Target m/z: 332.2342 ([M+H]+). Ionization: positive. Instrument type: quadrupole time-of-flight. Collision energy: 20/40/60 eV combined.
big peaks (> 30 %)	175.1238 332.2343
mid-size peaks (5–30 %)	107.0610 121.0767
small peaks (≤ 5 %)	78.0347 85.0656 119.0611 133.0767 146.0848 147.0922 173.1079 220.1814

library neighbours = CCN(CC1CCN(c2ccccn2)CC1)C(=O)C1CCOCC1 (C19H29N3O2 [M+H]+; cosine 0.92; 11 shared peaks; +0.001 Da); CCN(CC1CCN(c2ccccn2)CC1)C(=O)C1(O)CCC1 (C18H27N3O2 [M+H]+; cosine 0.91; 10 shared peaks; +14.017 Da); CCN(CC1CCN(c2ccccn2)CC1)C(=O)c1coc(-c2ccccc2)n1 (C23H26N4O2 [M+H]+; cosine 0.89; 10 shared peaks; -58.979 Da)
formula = C19H29N3O2
fragments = 220.1814 C13H22N3+, 175.1238 C11H15N2+, 147.0922 C9H11N2+, 121.0767 C7H9N2+, 107.0610 C6H7N2+, 85.0656 C5H9O+, 78.0347 C5H4N+
rdbe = 7
groups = amide, pyridine, piperidine
smiles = CCN(CC1CCN(c2ccccn2)CC1)C(=O)C1CCCOC1
